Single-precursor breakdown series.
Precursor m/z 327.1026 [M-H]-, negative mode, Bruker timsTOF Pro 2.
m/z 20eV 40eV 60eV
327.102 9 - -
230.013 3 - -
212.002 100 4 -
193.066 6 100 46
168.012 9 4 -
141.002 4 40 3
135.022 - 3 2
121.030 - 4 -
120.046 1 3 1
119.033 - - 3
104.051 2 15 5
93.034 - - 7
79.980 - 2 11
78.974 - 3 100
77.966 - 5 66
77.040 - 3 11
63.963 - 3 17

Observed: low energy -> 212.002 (C8H6NO4S-) base peak; high energy -> 78.974 (HNO2S-) base peak.
Fragments: 212.002 C8H6NO4S-, 104.051 C7H6N-, 78.974 HNO2S-, 77.966 NO2S-, 77.040 C6H5-, 63.963 O2S-
Formula: C14H20N2O5S
Smiles: CC1(C)CN(S(=O)(=O)NCc2cccc(C(=O)O)c2)CCO1
Name: 3-({[(2,2-dimethylmorpholin-4-yl)sulfonyl]amino}methyl)benzoic acid
